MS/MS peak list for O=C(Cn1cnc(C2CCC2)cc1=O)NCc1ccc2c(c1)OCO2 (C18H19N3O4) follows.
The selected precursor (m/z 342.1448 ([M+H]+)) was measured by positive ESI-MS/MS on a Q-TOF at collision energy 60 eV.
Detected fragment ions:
m_z:68.0505 I:2; m_z:77.0395 I:24; m_z:79.0553 I:8; m_z:96.0450 I:19; m_z:105.0342 I:11; m_z:123.0560 I:21; m_z:135.0446 I:100; m_z:151.0874 I:2
CCS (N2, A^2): 190.4
